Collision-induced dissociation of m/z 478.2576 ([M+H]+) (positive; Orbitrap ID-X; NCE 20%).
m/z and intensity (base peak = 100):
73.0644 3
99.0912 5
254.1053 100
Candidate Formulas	C24H36ClN5O3 (-0.7 ppm), C29H35NO5 (-2.5 ppm), C20H37FN5O5P (-2.7 ppm); 74 CHNOPSFCl formulas within 5 ppm
Formula	C24H36ClN5O3
Fragments	254.1053 C12H17ClN3O+; 99.0912 C5H11N2+
Smiles	CCC(CC)C(=O)N1CCC(NC(=O)N2CCN(CC(=O)Nc3ccccc3Cl)CC2)CC1
